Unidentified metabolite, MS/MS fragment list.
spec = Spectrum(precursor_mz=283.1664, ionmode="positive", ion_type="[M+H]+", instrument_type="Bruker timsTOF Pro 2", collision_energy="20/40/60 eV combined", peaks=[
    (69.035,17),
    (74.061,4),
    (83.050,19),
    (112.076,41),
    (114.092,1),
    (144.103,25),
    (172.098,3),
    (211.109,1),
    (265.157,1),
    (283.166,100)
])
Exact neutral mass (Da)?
282.1580
Assign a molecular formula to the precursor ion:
C14H23N2O4+
Peak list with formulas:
144.103 C7H14NO2+, 112.076 C6H10NO+, 83.050 C5H7O+
What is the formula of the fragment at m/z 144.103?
C7H14NO2+
Neutral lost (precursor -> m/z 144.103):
C7H9NO2
Formula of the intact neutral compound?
C14H22N2O4
Rings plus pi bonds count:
5
Identify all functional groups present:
amide; lactam; morpholine
Identify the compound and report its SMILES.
CC1CC(=O)NC(C(=O)N2CCOC3(CCOC3)C2)C1
Name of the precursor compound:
(4S,6S)-6-{2,6-dioxa-9-azaspiro[4.5]decane-9-carbonyl}-4-methylpiperidin-2-one
